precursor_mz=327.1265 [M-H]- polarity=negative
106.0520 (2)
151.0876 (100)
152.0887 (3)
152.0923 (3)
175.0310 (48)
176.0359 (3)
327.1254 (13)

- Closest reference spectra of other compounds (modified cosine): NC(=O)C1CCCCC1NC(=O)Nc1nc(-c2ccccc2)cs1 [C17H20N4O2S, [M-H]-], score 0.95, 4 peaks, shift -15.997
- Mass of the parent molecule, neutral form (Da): 328.1336
- Best-fit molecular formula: C17H17FN4O2
- Any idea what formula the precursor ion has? C17H16FN4O2-
- Can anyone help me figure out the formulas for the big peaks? 175.0310 C9H4FN2O-; 151.0876 C8H11N2O-
- Which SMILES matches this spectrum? N#Cc1ccc(CNC(=O)C2CCCOC2c2cn[nH]c2)cc1F
- Instrument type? Bruker timsTOF Pro 2
- Which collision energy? 20 eV
- Collision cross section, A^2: 184.0
